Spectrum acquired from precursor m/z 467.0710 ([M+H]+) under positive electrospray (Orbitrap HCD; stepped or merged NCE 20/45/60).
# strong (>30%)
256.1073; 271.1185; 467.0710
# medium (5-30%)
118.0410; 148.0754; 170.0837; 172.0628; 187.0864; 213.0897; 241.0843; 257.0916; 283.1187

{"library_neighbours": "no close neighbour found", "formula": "C22H19BrN4O3", "smiles": "COc1cccc(-n2nc3c(=O)n(CC(=O)c4ccc(Br)cc4)nc(C)c3c2C)c1"}
